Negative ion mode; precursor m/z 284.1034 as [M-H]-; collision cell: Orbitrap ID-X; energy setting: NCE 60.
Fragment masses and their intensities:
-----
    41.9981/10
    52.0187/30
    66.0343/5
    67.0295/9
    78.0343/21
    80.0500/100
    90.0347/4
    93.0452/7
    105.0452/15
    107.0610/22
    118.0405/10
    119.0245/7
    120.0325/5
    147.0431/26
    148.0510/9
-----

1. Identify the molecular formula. C15H15N3O3
2. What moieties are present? carboxylic acid; amide; benzene ring
3. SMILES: O=C(O)CCN(Cc1ccccc1)C(=O)c1ccnnc1
